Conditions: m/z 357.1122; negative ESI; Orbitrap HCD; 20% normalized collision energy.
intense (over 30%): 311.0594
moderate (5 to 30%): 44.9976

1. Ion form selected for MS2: [M+Cl]-
2. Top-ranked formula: C18H18N4O2
